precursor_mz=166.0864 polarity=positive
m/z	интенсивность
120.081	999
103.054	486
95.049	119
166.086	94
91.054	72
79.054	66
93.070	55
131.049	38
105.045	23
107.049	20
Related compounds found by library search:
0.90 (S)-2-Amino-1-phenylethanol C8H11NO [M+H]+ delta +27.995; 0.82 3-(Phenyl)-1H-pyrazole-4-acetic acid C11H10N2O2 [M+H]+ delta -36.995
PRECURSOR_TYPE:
[M+H]+
So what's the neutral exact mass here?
165.0790
Candidate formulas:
C9H11NO2 (+0.9 ppm)
Write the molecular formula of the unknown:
C9H11NO2
Main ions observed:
120.081 C8H10N+, 103.054 C8H7+, 93.070 C7H9+, 91.054 C7H7+, 79.054 C6H7+
Molecule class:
Amino acids, peptides, and analogues
Which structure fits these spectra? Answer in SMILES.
NC(Cc1ccccc1)C(=O)O
Compound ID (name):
phenylalanine
Natural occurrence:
Caenorhabditis elegans, Escherichia coli, among others
Which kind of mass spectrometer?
Orbitrap ID-X
Collision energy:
NCE 15/20/60 merged
